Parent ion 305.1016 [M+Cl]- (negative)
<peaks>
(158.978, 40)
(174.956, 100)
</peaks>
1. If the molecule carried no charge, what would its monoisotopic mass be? 270.1328
2. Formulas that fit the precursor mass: C13H25Cl2F (+1.7 ppm), C11H18N4O4 (-2.2 ppm), C11H21ClF2N2O (+4.3 ppm); 8 CHNOPSFCl formulas within 5 ppm
3. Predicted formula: C11H18N4O4
4. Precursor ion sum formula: C11H18ClN4O4-
5. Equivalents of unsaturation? 5
6. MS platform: Orbitrap ID-X
7. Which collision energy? NCE 20%
